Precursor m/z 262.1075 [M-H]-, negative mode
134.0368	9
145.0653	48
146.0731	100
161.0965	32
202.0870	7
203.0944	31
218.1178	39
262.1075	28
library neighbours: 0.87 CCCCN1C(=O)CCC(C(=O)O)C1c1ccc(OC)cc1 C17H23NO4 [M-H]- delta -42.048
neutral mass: 263.1158
formula: C14H17NO4
neutral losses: CO2 (carbon dioxide) to 218.1178
smiles: COc1ccc(C2C(C(=O)O)CCC(=O)N2C)cc1
instrument: Orbitrap ID-X
collision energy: 30% (normalized)
